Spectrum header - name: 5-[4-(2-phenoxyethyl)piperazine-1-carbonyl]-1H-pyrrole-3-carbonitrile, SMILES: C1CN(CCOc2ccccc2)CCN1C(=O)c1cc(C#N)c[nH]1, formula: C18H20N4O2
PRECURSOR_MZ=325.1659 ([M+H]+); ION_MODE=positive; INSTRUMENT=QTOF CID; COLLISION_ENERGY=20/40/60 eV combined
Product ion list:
strong (>30%): 207.1501 [C12H19N2O+] 325.1663 [C18H21N4O2+]
medium (5-30%): 113.1078 [C6H13N2+] 84.0809 [C5H10N+] 119.0244 [C6H3N2O+] 85.0770 [C4H9N2+] 164.1074 [C10H14NO+] 231.1247 [C12H15N4O+]
weak (<5%): 84.0685 [C4H8N2+] 70.0654 [C4H8N+] 188.0826 [C10H10N3O+] 121.0650 [C8H9O+] 91.0293 [C5H3N2+] 77.0387 [C6H5+]
Ion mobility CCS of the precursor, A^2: 189.0
